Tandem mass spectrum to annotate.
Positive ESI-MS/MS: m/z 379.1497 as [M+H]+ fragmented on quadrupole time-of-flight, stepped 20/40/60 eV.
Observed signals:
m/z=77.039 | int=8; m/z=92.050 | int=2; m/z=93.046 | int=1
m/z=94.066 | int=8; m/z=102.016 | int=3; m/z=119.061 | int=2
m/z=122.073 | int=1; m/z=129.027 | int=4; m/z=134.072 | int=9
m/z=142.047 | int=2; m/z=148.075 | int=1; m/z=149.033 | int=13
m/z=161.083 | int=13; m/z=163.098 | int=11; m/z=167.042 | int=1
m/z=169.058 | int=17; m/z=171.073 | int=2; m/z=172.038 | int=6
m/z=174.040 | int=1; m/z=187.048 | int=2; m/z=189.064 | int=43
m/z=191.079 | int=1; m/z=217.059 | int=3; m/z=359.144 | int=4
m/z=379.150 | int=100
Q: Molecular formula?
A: C17H17F3N6O
Q: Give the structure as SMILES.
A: Cc1nn(C)c2ncc(NC(=O)C3CCn4c(cnc4C(F)(F)F)C3)cc12
